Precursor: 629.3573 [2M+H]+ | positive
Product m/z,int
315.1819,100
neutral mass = 314.1743
formula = C17H22N4O2
fragments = 315.1819 C17H23N4O2+
instrument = Bruker timsTOF Pro 2
collision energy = 20 eV
ccs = 259.8
